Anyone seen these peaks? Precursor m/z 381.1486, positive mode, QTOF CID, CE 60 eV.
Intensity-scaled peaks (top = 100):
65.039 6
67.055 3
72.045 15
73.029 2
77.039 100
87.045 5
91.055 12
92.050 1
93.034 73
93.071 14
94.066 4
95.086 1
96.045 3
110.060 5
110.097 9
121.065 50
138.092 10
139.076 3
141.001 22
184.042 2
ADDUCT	[M+H]+
FORMULA	C18H24N2O5S
SMILES	COC(=O)C1C2CCC(C2)C1NC(=O)C(C)NS(=O)(=O)c1ccccc1
